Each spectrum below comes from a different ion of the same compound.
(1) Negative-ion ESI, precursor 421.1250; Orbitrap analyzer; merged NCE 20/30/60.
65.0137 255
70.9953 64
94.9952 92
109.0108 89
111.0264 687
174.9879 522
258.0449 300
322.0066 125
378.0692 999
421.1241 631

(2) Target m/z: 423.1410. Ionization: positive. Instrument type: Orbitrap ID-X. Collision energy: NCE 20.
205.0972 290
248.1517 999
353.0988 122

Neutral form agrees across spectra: 422.1323 from 421.1250 as [M-H]-, 422.1337 from 423.1410 as [M+H]+.
Formula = C20H26N2O4S2
Fragments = from the [M+H]+ precursor, 353.0988 C16H21N2O3S2+, 205.0972 C11H13N2O2+
Smiles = CCCN1C(=O)C(C)(C)COc2ccc(NS(=O)(=O)c3ccc(CC)s3)cc21
